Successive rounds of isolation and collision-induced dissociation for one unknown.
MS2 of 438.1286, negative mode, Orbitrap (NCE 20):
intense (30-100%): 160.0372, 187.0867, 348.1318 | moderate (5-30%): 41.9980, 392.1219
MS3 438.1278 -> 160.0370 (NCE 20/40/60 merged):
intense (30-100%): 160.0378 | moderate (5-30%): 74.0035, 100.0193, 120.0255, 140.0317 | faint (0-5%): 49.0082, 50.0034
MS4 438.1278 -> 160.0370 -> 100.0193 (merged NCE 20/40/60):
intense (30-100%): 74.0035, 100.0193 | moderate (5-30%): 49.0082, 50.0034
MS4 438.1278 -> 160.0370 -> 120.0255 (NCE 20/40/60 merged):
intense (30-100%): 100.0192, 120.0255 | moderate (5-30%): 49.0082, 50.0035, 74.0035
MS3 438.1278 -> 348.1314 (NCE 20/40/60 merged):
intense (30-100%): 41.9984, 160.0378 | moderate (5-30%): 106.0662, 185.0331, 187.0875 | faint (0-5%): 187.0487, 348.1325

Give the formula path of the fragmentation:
C20H19F3N3O5- -(C2H2O4)-> C18H17F3N3O-
{"adduct": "[M+HCOO]-", "formula": "C19H18F3N3O3", "smiles": "Cc1ccc(N2CC(CNC(=O)Nc3ccccc3C(F)(F)F)OC2=O)cc1"}
